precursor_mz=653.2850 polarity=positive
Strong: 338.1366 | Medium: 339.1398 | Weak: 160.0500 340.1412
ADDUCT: [2M+Na]+
FORMULA: C18H21NO4
GROUPS: amide; methoxy; benzene ring
SMILES: COc1ccccc1CNC(=O)COc1ccc(C)cc1OC
INSTRUMENT: Bruker timsTOF Pro 2
COLLISION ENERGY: 20/40/60 eV combined
CCS: 259.7
